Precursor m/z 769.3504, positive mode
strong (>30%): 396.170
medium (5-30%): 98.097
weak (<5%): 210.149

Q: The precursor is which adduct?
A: [2M+Na]+
Q: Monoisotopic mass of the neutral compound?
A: 373.1802
Q: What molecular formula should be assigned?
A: C20H24FN3O3
Q: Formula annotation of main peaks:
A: 396.170 C20H24FN3NaO3+; 98.097 C6H12N+
Q: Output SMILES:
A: O=C(C1CCOCC1)N1CCCCCC1c1noc(-c2ccc(F)cc2)n1
Q: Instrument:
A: Bruker timsTOF Pro 2
Q: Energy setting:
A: 60 eV
Q: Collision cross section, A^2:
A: 276.6
